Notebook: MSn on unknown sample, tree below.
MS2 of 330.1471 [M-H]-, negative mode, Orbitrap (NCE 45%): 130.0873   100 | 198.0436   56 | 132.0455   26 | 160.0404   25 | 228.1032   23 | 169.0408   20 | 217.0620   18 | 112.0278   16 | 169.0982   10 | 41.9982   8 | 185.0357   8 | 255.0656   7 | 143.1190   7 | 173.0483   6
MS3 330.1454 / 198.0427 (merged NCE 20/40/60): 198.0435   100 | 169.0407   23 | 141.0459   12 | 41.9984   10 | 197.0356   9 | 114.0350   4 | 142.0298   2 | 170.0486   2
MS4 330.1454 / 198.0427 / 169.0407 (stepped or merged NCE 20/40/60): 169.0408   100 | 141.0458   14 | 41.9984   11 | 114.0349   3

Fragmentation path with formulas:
C17H20N3O4-, minus C6H14NO2 gives C11H6N2O2-, minus CHO gives C10H5N2O-
FORMULA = C17H21N3O4
SMILES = CNC(=O)C(CC(C)C)NC(=O)c1ccc(-c2ccco2)[nH]c1=O
